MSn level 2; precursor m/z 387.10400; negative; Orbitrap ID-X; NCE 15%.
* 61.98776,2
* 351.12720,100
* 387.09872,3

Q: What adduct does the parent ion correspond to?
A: [M+Cl]-
Q: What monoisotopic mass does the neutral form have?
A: 352.1347
Q: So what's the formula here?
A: C16H18F2N4O3
Q: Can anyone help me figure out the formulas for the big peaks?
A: 351.12720 C16H17F2N4O3-
Q: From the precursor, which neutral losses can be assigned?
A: ClH (hydrogen chloride) to 351.12720
Q: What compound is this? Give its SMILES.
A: Cc1c(C(=O)Nc2ccc(OC(F)F)nc2)cnn1C1CCOCC1
